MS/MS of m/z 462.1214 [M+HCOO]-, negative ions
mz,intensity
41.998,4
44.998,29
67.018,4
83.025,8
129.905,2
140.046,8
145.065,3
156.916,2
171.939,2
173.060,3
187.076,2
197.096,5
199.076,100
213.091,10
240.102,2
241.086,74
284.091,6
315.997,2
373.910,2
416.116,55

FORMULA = C21H23NO6S
FRAGMENTS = 416.116 C21H22NO6S-; 241.086 C15H13O3-; 199.076 C13H11O2-
DIAGNOSTIC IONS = 41.998 = cyanate
SMILES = Cc1coc2c1c(C)cc1oc(=O)c(CC(=O)NC3(C)CCS(=O)(=O)C3)c(C)c12
INSTRUMENT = Orbitrap ID-X, MSn scans merged into one pseudo-MS2
COLLISION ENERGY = merged NCE 15/20/40/60
